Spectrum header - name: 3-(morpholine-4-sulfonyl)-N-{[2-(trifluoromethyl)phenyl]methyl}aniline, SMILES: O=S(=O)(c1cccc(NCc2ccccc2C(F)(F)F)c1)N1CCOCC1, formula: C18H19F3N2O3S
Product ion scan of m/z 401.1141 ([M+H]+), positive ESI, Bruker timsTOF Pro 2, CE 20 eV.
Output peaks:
159.0422 | 100; 210.0722 | 30; 241.0643 | 23; 250.0843 | 40; 314.0451 | 10; 361.1014 | 27; 381.1070 | 10; 401.1140 | 72
Collision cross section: 189.9
